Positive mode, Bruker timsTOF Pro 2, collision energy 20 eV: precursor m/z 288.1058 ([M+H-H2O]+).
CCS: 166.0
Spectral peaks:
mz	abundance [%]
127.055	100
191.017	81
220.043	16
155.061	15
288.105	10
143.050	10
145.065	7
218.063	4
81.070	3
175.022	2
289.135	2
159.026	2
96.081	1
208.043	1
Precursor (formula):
C16H18NO2S+
Exercise: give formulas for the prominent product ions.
220.043 C11H10NO2S+, 191.017 C10H7O2S+, 127.055 C10H7+
Elemental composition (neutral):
C16H19NO3S
Candidate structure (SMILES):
O=S(=O)(NCC1CCCC1O)c1cccc2ccccc12
